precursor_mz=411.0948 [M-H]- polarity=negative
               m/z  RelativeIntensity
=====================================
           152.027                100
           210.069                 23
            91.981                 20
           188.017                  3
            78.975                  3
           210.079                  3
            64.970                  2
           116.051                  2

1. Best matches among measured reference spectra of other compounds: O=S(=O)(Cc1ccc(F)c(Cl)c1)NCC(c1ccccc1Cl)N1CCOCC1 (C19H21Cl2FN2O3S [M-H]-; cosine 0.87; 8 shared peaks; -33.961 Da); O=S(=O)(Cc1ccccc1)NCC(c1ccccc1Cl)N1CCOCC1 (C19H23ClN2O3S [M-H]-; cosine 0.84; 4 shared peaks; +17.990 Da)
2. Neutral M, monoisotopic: 412.1024
3. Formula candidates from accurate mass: C19H22ClFN2O3S (-0.7 ppm), C17H18F2N4O4S (+1.0 ppm), C12H26Cl2N2O9 (+1.3 ppm), C20H15ClF2N6 (+1.5 ppm), C9H17ClF4N8O4 (+5.7 ppm); 240 CHNOPSFCl formulas within 10 ppm
4. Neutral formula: C19H22ClFN2O3S
5. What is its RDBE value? 9
6. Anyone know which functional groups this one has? tertiary amine; sulfonamide; benzene ring; morpholine; aryl fluoride; aryl chloride
7. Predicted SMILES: O=S(=O)(Cc1ccc(F)cc1)NCC(c1ccccc1Cl)N1CCOCC1
8. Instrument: Bruker timsTOF Pro 2
9. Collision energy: 40 eV
10. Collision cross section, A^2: 192.6
